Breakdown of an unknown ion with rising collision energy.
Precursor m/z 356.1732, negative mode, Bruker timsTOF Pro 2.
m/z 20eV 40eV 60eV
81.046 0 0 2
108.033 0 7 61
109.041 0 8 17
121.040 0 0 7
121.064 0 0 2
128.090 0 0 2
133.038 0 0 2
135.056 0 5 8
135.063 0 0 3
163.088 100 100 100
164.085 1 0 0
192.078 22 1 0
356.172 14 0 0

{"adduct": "[M-H]-", "formula": "C18H23N5O3", "smiles": "Cc1cc(NC(=O)N2CCC(Oc3cccnc3N3CCCC3)C2)no1"}
